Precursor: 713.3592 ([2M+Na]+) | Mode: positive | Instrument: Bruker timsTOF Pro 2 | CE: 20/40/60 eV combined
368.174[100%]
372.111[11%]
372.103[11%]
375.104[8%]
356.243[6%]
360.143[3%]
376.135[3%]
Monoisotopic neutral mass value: 345.1853
Which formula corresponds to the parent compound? C19H24FN3O2
Identify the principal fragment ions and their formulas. 368.174 C19H24FN3NaO2+
